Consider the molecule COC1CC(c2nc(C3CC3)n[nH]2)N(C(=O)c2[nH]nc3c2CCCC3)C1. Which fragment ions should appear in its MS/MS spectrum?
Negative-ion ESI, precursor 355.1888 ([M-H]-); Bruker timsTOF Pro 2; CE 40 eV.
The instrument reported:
mz,intensity,formula
280.1566,43,
207.1251,35,C10H15N4O-
190.0984,38,C10H12N3O-
175.0987,51,C9H11N4-
164.0827,100,C8H10N3O-
148.0879,40,C8H10N3-
146.0721,30,C8H8N3-
121.0767,55,C7H9N2-
Ion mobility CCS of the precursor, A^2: 194.1
